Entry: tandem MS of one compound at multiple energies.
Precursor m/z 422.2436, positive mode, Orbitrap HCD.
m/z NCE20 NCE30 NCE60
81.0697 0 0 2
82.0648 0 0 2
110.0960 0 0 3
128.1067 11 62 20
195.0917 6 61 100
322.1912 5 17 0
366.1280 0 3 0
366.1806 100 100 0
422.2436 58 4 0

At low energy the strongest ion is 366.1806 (C21H24N3O3+), but at high energy 195.0917 (C13H11N2+) outgrows it.
1. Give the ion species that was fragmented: [M+H]+
2. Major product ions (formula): 366.1806 C21H24N3O3+, 322.1912 C20H24N3O+, 195.0917 C13H11N2+, 128.1067 C7H14NO+
3. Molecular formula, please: C25H31N3O3
4. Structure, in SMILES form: CC(C)(C)OC(=O)N1CCC(C(CO)n2c(-c3ccccc3)nc3ccccc32)CC1
